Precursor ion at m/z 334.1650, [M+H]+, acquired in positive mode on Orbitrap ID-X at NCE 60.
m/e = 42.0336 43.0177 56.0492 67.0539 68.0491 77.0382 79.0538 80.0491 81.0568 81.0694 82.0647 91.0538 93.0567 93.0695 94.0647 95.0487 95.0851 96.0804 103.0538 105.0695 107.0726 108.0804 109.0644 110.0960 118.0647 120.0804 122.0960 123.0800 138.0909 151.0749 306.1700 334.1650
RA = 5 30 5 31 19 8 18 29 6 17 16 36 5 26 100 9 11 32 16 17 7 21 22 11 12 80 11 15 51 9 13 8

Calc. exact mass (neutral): 333.1576
What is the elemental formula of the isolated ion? C18H24NO5+
MS2 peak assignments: 306.1700 C17H24NO4+, 42.0336 C2H4N+
Q: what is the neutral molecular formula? C18H23NO5
Chemotaxonomic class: Alkaloids and derivatives
What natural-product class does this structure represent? Alkaloids; Ornithine alkaloids; Pyrrolizidine alkaloids
Please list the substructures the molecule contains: lactone; alcohol; tertiary amine; pyrrolidine
Structure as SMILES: C=C1CC(=CC)C(=O)OC2CCN3CC=C(COC(=O)C1(C)O)C23
Proper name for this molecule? Seneciphylline
Dominant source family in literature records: Asteraceae
